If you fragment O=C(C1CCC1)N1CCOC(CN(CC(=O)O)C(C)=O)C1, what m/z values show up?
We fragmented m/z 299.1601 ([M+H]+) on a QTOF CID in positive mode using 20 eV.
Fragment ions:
medium (5–30 %)	171.1131 175.1080 199.1081 211.1444 281.1499
strong (> 30 %)	217.1186 257.1499 299.1606
